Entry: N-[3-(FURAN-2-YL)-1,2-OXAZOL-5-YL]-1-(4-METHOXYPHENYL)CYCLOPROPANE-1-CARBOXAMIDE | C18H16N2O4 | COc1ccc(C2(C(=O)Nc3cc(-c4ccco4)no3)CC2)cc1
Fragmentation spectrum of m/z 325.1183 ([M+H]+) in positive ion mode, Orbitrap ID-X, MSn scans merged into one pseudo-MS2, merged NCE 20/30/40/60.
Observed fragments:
**tall [>30%]** 91.0542 [C7H7+], 147.0802 [C10H11O+], 325.1183 [C18H17N2O4+]
**medium [5-30%]** 65.0385 [C5H5+], 78.0463 [C6H6+], 103.0541 [C8H7+], 104.0619 [C8H8+], 107.0492 [C7H7O+], 115.0541 [C9H7+], 117.0700 [C9H9+], 131.0491 [C9H7O+], 132.0571 [C9H8O+]
